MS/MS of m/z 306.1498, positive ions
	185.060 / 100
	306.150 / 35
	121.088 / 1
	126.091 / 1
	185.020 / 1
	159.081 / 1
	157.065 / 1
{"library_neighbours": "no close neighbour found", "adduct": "[M+H]+", "candidate_formulas": "C7H18F3N7O3 (+0.7 ppm), C8H22F2N5O3P (-1.0 ppm), C9H22ClF2N5O2 (-1.6 ppm), C20H19NO2 (+3.1 ppm), C12H23F4NOS (-3.7 ppm); 15 CHNOPSFCl formulas within 5 ppm", "formula": "C20H19NO2", "fragments": "185.060 C12H9O2+", "rdbe": "12", "name": "N-(2,4-dimethylphenyl)-1-methoxy-2-naphthamide", "smiles": "COc1c(C(=O)Nc2ccc(C)cc2C)ccc2ccccc12", "instrument": "Orbitrap ID-X", "collision_energy": "NCE 20"}
